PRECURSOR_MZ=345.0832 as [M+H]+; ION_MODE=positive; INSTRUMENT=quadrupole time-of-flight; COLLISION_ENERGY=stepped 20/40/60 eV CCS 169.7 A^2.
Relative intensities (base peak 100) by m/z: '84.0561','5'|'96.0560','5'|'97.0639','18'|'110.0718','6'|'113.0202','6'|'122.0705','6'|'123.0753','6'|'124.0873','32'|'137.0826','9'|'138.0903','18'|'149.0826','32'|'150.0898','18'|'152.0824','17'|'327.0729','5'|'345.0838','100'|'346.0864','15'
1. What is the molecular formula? C13H14F2N4O3S
2. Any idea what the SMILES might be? Cc1n[nH]c(C2OCCC2NS(=O)(=O)c2ccc(F)cc2F)n1
